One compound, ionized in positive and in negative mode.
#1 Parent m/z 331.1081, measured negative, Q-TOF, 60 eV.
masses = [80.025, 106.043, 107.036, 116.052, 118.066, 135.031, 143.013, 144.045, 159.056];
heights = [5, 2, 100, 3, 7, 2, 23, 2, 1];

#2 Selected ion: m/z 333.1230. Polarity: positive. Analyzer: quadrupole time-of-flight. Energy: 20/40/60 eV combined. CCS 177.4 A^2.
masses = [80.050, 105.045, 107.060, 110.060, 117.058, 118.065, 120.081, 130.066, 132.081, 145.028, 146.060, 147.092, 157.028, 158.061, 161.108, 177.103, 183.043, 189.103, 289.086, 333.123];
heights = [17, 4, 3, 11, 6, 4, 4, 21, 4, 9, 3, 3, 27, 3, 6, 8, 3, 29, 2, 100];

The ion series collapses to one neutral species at 332.1154 from 331.1081 as [M-H]-, 332.1157 from 333.1230 as [M+H]+.
1. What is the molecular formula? C15H17ClN6O
2. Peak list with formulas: from the [M+H]+ precursor, 189.103 C11H13N2O+; 157.028 C5H6ClN4+; 130.066 C9H8N+; 110.060 C6H8NO+; 80.050 C5H6N+
3. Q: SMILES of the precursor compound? CN1C(=O)CC(CNc2ncnc(N)c2Cl)C1c1ccncc1
4. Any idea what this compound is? (4S,5R)-4-{[(6-amino-5-chloropyrimidin-4-yl)amino]methyl}-1-methyl-5-(pyridin-4-yl)pyrrolidin-2-one
